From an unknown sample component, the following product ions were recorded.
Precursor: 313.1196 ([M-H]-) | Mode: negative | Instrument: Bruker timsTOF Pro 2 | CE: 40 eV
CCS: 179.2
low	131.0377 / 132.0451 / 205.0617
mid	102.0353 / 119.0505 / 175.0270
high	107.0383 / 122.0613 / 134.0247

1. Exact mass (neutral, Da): 314.1267
2. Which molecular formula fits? C17H18N2O4
3. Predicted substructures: amide; methoxy; benzene ring
4. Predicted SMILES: COc1cccc(NC(=O)CNC(=O)c2ccccc2OC)c1
